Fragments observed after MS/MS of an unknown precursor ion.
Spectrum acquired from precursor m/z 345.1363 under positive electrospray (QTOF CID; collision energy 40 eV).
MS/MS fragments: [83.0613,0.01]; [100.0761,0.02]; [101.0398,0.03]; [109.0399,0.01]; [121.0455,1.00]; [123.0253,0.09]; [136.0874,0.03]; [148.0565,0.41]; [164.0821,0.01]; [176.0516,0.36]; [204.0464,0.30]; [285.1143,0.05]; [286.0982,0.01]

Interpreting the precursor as [M+H]+ gives M = 345.1363 - 1.0073, i.e. 344.1290 Da.
Taking C17H17FN4O3 from the 72 candidates at 10 ppm (+1.6 ppm error, RDBE 11).
Working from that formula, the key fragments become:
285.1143 C15H14FN4O+, loss of C2H4O2
176.0516 C10H7FNO+, loss of C7H11N3O2
148.0565 C9H7FN+, loss of C8H11N3O3
Fragment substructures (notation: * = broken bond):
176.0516 *Cc1coc(-c2ccc(F)cc2)n1
Hence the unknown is c1oc(-c2ccc(F)cc2)nc1Cc1nc(C(C)(C)NC(C)=O)no1, corresponding to C17H17FN4O3.
